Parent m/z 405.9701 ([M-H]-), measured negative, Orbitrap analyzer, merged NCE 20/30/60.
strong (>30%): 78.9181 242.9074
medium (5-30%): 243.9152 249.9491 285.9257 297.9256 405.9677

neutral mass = 406.9771
precursor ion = C14H14BrClNO6-
formula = C14H15BrClNO6
rdbe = 7
class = Organic oxygen compounds > Organooxygen compounds > Carbohydrates and carbohydrate conjugates
groups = alcohol; glycoside; benzene ring; indole; aryl chloride; aryl bromide
smiles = OCC1OC(Oc2c[nH]c3ccc(Br)c(Cl)c23)C(O)C(O)C1O
name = X-Gal
